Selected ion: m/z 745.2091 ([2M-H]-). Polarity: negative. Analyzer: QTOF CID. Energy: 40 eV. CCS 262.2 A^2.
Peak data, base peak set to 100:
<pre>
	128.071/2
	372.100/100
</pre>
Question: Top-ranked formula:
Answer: C20H20ClNO4
Question: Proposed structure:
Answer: C1CN(C(=O)c2ccccc2OCc2ccccc2Cl)CCC1C(=O)O
